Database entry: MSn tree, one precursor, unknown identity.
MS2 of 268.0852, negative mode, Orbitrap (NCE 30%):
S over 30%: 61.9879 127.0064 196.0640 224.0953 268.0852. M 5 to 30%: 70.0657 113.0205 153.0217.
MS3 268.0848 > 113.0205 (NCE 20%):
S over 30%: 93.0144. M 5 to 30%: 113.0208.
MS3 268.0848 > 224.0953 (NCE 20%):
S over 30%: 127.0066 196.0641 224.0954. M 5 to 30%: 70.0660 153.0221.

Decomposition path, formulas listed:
C12H15ClN3O2- -(CO2)-> C11H15ClN3-
Adduct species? [M-H]-. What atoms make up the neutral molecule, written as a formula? C12H16ClN3O2. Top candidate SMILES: CC(C(=O)O)N1CCN(c2ccc(Cl)cn2)CC1.
